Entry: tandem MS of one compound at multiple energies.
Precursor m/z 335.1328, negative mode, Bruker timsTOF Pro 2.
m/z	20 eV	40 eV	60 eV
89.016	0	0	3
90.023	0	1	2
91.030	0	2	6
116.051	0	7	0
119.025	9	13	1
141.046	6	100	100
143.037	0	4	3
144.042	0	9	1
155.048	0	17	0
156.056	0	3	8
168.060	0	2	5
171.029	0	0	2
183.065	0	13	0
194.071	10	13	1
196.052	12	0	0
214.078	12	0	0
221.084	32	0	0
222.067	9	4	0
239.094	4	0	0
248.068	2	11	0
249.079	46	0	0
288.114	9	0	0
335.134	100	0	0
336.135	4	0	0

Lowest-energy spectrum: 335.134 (C16H17F2N4O2-) on top. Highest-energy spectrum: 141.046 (C9H5N2-) on top.
ADDUCT	[M-H]-
FORMULA	C16H18F2N4O2
SMILES	CCOC1CN(C(=O)Nc2cnn(-c3ccccc3)c2C(F)F)C1
